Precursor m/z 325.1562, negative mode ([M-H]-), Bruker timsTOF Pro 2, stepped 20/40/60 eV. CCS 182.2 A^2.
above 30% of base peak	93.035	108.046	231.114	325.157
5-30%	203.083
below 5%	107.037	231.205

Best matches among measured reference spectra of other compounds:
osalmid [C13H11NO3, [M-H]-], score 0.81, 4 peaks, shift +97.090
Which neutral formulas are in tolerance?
C11H24ClFN6O2 (+0.4 ppm), C19H22N2O3 (+1.3 ppm), C9H23FN8O2S (-4.3 ppm), C19H22F4 (-7.0 ppm); 39 CHNOPSFCl formulas within 10 ppm
Assigned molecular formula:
C19H22N2O3
Product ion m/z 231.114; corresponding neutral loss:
C6H6O
Structure, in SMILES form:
Cc1cc(=O)c(C(=O)NC2CCCCC2Oc2ccccc2)c[nH]1
